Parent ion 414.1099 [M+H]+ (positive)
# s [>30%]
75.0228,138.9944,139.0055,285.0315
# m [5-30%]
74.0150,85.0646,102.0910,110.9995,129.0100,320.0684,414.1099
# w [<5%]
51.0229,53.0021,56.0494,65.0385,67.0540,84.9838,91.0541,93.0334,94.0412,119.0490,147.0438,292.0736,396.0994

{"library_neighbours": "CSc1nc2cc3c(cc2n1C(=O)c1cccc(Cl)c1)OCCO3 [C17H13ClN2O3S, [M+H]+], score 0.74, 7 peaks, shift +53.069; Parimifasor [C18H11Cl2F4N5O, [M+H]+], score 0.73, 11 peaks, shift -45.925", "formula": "C22H20ClNO5", "fragments": "285.0315 C16H10ClO3+; 139.0055 C9HNO+; 75.0228 C6H3+", "smiles": "O=C1C(=O)N(CC2CCCO2)C(c2ccc(O)cc2)C1=C(O)c1ccc(Cl)cc1", "instrument": "Orbitrap ID-X, MSn scans merged into one pseudo-MS2", "collision_energy": "stepped or merged NCE 20/30/40/60"}
